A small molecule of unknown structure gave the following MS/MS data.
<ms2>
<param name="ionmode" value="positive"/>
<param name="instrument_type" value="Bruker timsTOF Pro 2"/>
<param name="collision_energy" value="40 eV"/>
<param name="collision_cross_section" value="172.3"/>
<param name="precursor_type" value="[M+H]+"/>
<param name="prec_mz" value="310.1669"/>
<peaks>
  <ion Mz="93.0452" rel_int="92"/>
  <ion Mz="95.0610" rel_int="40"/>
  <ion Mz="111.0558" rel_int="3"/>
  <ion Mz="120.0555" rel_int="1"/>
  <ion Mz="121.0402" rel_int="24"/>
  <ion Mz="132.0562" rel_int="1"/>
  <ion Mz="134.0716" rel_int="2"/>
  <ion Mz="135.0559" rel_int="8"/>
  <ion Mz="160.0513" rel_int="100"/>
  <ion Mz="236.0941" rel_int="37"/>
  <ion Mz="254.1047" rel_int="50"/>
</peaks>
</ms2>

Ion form [M+H]+; neutral M computed as 310.1669 - 1.0073 = 309.1596.
Tolerance 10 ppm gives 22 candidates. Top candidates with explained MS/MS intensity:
C14H20FN5O2 -1.6 ppm, 100%
C17H19N5O +2.1 ppm, 100%
C15H24N3O2P -3.2 ppm, 100%
C12H19F4N5 +6.4 ppm, 90%
C14H29ClNO2P -9.1 ppm, 100%
Coverage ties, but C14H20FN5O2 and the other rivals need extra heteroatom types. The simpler C17H19N5O is right (+2.1 ppm; RDBE 11).
Fragment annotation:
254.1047 C13H12N5O+, loss of butene (C4H8)
236.0941 C13H10N5+, loss of C4H10O
160.0513 C8H6N3O+, loss of C9H14N2
95.0610 C5H7N2+, loss of C12H13N3O
93.0452 C5H5N2+, loss of C12H15N3O
Formula C17H19N5O - structure c1(C(=O)Nc2nc3ccccc3n2C(C)(C)C)cnc(C)cn1.
